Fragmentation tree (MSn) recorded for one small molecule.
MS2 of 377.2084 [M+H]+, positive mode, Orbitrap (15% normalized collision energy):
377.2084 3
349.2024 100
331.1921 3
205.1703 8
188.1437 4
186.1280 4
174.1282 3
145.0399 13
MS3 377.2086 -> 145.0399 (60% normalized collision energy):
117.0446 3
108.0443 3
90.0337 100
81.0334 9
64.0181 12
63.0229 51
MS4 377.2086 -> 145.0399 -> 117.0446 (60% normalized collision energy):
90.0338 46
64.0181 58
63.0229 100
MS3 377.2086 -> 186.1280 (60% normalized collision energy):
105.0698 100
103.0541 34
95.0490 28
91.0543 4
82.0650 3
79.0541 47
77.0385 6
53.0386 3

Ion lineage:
C21H25N6O+ -(C8H9N5O)-> C13H16N+
formula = C21H24N6O
smiles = C(CN1CCC(CNC(=O)c2ccc(-n3cnnn3)cc2)C1)c1ccccc1
